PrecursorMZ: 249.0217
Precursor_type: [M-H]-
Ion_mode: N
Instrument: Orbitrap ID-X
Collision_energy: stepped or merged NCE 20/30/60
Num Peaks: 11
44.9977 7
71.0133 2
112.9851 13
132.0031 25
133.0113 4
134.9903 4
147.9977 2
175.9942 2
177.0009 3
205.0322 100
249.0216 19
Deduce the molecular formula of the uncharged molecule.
C12H10O4S
What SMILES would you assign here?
CCOC(=O)c1cc2ccc(C(=O)O)cc2s1
Name:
BENZO[B]THIOPHENE-2,6-DICARBOXYLIC ACID 2-ETHYL ESTER
